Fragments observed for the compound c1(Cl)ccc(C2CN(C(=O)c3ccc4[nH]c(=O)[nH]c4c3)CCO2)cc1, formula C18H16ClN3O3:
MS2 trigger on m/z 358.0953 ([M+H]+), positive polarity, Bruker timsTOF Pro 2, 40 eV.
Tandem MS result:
strong (>30%): 161.035 [C8H5N2O2+]
medium (5-30%): 133.040 [C7H5N2O+] 236.095 105.045 [C6H5N2+]
weak (<5%): 271.064 138.995 [C7H4ClO+]
